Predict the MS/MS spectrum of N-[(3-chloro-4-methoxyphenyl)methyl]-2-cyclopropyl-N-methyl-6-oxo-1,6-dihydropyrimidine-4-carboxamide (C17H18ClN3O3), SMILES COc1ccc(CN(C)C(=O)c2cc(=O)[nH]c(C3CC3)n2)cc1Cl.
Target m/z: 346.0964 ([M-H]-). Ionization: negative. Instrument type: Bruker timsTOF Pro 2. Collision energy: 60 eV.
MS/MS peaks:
67.008	76
126.995	159	C6H4ClO-
132.045	36	C8H6NO-
133.040	21	C7H5N2O-
134.049	170
135.057	58	C7H7N2O-
135.060	22
151.991	761
154.006	200
168.022	999	C8H7ClNO-
178.008	135	C9H5ClNO-
188.047	66	C9H6N3O2-
